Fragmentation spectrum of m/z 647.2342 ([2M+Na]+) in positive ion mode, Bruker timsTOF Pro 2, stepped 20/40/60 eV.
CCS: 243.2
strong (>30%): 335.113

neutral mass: 312.1222
formula: C16H16N4O3
